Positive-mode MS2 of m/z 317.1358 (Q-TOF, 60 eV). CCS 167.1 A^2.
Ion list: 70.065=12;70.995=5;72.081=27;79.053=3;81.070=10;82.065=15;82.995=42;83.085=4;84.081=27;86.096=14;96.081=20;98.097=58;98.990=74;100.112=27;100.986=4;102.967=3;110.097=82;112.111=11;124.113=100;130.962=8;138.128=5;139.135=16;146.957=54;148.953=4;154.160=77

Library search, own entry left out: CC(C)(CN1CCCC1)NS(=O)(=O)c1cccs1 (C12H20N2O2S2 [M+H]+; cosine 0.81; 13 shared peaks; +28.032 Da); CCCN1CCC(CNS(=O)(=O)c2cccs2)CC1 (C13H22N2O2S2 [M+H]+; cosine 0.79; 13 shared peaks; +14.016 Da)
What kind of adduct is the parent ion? [M+H]+
Possible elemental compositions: C12H18F2N6S (+1.1 ppm), C14H24N2O2S2 (+1.9 ppm), C19H18F2O2 (+3.3 ppm), C11H22F2N2O4S (+5.3 ppm), C8H21ClN6O5 (+7.4 ppm); 48 CHNOPSFCl formulas within 10 ppm
What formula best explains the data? C14H24N2O2S2
Fragment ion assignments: 154.160 C10H20N+; 146.957 C4H3O2S2+; 124.113 C8H14N+; 110.097 C7H12N+; 98.097 C6H12N+; 84.081 C5H10N+; 82.995 C4H3S+; 72.081 C4H10N+
What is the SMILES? CC(C)(CN1CCCCCC1)NS(=O)(=O)c1cccs1
